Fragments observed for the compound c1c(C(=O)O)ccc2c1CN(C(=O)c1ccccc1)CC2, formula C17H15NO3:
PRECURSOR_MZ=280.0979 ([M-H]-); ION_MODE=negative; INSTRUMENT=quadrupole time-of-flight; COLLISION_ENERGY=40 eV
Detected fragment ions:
**w (up to 5%)** 128.0491, 131.0508, 206.1000, 209.1008
**m (5 to 30%)** 144.0450, 146.0603
**s (over 30%)** 236.1081
